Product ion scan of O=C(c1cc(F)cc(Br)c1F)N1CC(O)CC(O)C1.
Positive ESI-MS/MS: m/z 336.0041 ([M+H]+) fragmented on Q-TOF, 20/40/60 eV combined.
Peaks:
112.013 11
190.931 26
218.927 100
299.984 5
317.995 24
336.005 24
